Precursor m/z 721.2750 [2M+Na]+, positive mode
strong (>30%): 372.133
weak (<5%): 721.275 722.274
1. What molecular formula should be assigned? C20H19N3O3
2. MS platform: Bruker timsTOF Pro 2
3. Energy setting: 20/40/60 eV combined
4. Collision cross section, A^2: 252.1
